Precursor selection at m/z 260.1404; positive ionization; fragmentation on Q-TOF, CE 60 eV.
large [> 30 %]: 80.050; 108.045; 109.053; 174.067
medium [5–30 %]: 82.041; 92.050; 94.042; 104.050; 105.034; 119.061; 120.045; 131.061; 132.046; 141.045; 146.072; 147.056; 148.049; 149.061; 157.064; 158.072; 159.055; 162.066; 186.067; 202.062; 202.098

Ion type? [M+H]+. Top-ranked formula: C14H17N3O2. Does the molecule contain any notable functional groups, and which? aniline nitrogen, benzene ring. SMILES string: c1cnc(Nc2ccc(OCC)cc2)c(=O)n1CC. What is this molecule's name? 3-[(4-ethoxyphenyl)amino]-1-ethyl-1,2-dihydropyrazin-2-one.
